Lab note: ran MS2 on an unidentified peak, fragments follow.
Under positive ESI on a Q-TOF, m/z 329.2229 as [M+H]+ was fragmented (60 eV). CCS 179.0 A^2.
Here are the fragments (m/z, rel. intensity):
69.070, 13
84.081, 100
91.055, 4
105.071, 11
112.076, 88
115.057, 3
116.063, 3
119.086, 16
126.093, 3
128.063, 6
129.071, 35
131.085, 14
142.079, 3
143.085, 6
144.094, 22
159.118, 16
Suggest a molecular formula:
C20H28N2O2
Best-matching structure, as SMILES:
C(=O)(C1CCCN(C(C)=O)C1)N1CCCC1c1ccc(C)c(C)c1
